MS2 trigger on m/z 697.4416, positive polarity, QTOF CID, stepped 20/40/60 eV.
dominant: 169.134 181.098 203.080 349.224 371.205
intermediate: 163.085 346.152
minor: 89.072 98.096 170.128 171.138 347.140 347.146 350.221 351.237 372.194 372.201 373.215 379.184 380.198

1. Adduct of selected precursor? [2M+H]+
2. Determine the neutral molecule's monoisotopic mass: 348.2161
3. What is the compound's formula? C18H28N4O3
4. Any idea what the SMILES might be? CCNC(=O)NC1CCC(OC(=O)c2nc(C)n3c2CCCC3)CC1
